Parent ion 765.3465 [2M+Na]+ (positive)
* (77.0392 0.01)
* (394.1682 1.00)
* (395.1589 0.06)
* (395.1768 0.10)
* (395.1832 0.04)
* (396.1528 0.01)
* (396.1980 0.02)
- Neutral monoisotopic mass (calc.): 371.1780
- Molecular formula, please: C19H25N5OS
- Formula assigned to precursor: C38H50N10NaO2S2+
- What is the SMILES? Cc1nsc(N2CCN(C(C(=O)N3CCCC3)c3ccccc3)CC2)n1
- MS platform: Bruker timsTOF Pro 2
- CE: 40 eV
- CCS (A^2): 273.9
